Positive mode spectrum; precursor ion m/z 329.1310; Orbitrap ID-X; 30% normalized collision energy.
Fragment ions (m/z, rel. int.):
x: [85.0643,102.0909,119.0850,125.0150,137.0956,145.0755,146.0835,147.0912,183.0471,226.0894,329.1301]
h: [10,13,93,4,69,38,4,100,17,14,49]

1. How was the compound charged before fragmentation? [M+H]+
2. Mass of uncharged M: 328.1245
3. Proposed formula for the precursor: C18H21N2O2S+
4. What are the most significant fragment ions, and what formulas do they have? 226.0894 C11H16NO2S+; 183.0471 C9H11O2S+; 147.0912 C9H11N2+; 145.0755 C9H9N2+; 119.0850 C9H11+
5. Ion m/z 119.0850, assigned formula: C9H11+
6. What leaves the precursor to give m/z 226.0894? C7H5N
7. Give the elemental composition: C18H20N2O2S
8. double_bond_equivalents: 10
9. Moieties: sulfonamide; benzene ring
10. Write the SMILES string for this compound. Cc1cc(C)c(S(=O)(=O)N2CCN=C2c2ccccc2)c(C)c1
